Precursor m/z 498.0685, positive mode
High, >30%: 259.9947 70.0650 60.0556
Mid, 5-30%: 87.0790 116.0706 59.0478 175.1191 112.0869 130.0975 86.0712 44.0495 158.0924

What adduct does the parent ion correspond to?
[M+H]+
Formula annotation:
C17H19N7O5S3
Major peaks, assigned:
87.0790 C3H9N3+; 70.0650 C4H8N+; 60.0556 CH6N3+
What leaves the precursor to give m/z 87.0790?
C14H11N4O5S3
Structural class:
Carboxylic acids and derivatives / Amino acids, peptides, and analogues
Structure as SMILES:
NC(N)=NCCCC(NC(=O)c1sccc1NS(=O)(=O)c1cccc2nsnc12)C(=O)O
Instrument:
Orbitrap ID-X
CE:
60% (normalized)
